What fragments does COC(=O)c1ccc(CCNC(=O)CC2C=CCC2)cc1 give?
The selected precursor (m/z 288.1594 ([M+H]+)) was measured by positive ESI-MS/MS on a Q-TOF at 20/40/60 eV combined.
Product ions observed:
picco 77.039: 0.18 / picco 81.070: 0.06 / picco 83.086: 0.13 / picco 91.055: 0.24 / picco 103.055: 0.47 / picco 105.070: 0.05 / picco 109.065: 0.07 / picco 115.054: 0.04 / picco 117.070: 0.07 / picco 119.086: 0.05 / picco 130.065: 0.05 / picco 131.050: 1.00 / picco 148.076: 0.24 / picco 162.092: 0.04 / picco 163.076: 0.33 / picco 174.056: 0.06 / picco 180.102: 0.04 / picco 206.082: 0.17 / picco 256.134: 0.54 / picco 288.160: 0.85
